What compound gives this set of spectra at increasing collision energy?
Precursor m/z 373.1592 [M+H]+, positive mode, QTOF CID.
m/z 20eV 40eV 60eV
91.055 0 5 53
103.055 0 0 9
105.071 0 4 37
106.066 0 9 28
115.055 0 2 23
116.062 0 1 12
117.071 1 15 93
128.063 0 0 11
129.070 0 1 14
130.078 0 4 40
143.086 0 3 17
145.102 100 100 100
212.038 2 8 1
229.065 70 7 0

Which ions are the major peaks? 145.102 C11H13+, 143.086 C11H11+, 130.078 C10H10+, 129.070 C10H9+, 128.063 C10H8+, 117.071 C9H9+, 116.062 C9H8+, 115.055 C9H7+
Q: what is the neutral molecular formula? C20H24N2O3S
Identify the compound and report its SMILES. Cc1ccc(C(=O)NC2CC(C)(C)c3ccccc32)cc1NS(C)(=O)=O
Common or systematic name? N-(3,3-dimethyl-2,3-dihydro-1H-inden-1-yl)-3-methanesulfonamido-4-methylbenzamide
